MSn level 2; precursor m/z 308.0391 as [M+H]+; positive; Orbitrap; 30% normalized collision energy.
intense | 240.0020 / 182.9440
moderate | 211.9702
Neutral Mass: 307.0320
Formula: C13H14BrN3O
Fragments: 240.0020 C10H11BrNO+; 211.9702 C8H7BrNO+; 182.9440 C7H4BrO+
Groups: amide, benzene ring, imidazole, aryl bromide
Smiles: O=C(NCCCn1ccnc1)c1ccccc1Br
Name: 2-bromo-N-[3-(1H-imidazol-1-yl)propyl]benzamide
